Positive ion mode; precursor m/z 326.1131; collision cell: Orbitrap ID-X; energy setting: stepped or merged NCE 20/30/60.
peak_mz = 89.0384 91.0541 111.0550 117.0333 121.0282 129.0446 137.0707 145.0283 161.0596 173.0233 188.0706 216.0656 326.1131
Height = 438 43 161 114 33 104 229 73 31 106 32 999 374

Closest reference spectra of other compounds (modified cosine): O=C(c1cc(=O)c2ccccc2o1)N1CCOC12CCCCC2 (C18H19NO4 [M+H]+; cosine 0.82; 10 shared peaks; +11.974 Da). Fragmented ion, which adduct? [M+H]+. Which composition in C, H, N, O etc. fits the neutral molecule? C17H15N3O4. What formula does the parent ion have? C17H16N3O4+. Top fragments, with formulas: 216.0656 C12H10NO3+, 188.0706 C11H10NO2+, 173.0233 C10H5O3+, 145.0283 C9H5O2+, 137.0707 C7H9N2O+, 117.0333 C8H5O+, 111.0550 C5H7N2O+. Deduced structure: c1(=O)cc(C(=O)NCCn2nc(C)ccc2=O)oc2ccccc12.
